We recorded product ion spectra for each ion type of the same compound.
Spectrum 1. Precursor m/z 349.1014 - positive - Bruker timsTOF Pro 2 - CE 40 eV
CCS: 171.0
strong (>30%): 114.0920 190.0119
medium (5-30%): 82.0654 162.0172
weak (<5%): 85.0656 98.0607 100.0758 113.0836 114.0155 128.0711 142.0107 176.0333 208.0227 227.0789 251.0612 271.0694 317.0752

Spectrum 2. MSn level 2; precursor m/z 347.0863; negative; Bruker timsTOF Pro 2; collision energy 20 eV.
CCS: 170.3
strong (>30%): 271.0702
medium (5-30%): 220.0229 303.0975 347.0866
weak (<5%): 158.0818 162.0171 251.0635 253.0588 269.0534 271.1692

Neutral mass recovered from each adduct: 348.0941 from 349.1014 as [M+H]+; 348.0936 from 347.0863 as [M-H]-.
Formula: C14H15F3N2O5
Fragments: from the [M+H]+ precursor, 317.0752 C13H12F3N2O4+, 190.0119 C7H3F3NO2+, 162.0172 C6H3F3NO+, 114.0920 C6H12NO+, 82.0654 C5H8N+
Smiles: COCC1(C(=O)O)CCCN1C(=O)c1ccc(C(F)(F)F)[nH]c1=O
